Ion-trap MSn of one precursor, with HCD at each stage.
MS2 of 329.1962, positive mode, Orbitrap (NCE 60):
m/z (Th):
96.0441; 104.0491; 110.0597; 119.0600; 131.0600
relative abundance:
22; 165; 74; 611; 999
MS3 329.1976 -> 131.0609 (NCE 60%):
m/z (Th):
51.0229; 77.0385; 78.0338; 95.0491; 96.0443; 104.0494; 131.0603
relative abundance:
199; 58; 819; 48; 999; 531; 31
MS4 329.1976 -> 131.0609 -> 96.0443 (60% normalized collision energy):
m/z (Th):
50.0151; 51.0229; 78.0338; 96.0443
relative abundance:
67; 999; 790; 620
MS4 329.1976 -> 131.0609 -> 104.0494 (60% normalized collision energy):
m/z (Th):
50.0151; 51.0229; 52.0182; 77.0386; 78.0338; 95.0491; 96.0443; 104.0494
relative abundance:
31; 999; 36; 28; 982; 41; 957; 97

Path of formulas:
C18H25N4O2+ -(C10H18N2O2)-> C8H7N2+ -(CHN)-> C7H6N+
Q: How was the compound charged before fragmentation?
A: [M+H]+
Q: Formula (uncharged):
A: C18H24N4O2
Q: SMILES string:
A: O=C(NCc1cnn2ccccc12)NC1CCOC2(CCCC2)C1
